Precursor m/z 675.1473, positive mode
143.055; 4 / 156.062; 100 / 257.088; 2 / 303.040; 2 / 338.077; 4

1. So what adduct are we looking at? [2M+H]+
2. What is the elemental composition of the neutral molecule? C15H13F2N3O2S
3. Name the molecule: 3-{[(3,4-difluorophenyl)(methyl)amino]methyl}-2H-1lambda6,2,4-benzothiadiazine-1,1-dione
4. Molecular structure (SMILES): CN(CC1=Nc2ccccc2S(=O)(=O)N1)c1ccc(F)c(F)c1
5. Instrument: Bruker timsTOF Pro 2
6. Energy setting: 60 eV
7. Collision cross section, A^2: 239.0
